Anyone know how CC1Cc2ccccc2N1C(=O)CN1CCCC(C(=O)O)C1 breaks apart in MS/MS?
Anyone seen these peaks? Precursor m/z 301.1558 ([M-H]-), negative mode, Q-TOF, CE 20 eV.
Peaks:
124.077 [15] = C7H10NO-
132.082 [4] = C9H10N-
140.072 [100] = C7H10NO2-
168.067 [40] = C8H10NO3-
301.156 [77] = C17H21N2O3-
Ion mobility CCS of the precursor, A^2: 173.4
